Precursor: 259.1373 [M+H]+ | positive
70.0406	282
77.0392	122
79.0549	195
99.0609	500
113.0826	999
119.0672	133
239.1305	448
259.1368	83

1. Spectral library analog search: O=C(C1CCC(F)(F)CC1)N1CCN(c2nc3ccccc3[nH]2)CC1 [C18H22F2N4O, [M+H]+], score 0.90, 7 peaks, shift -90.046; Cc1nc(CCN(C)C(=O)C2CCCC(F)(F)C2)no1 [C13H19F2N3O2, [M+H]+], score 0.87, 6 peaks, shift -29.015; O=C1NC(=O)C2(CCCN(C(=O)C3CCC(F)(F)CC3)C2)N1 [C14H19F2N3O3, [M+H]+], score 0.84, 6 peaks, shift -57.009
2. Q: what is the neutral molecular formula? C11H16F2N4O
3. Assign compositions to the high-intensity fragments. 239.1305 C11H16FN4O+, 113.0826 C4H9N4+, 99.0609 C6H8F+
4. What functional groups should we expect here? amide
5. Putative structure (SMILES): CN(Cc1ncn[nH]1)C(=O)C1CCC(F)(F)CC1
6. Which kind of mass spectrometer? Bruker timsTOF Pro 2
7. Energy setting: 20/40/60 eV combined
8. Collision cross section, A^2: 162.2
